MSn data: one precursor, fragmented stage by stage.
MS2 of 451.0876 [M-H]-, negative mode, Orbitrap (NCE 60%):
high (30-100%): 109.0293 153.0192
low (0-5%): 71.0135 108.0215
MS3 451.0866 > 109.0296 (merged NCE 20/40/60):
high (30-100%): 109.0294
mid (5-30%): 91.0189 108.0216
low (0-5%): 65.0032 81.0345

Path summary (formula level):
C20H19O12- -(C14H14O10)-> C6H5O2-
1. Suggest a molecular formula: C20H20O12
2. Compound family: Benzoic acids and derivatives
3. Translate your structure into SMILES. OC1C(O)C(COC(=O)c2ccc(O)c(O)c2)OC(OC(=O)c2ccc(O)c(O)c2)C1O
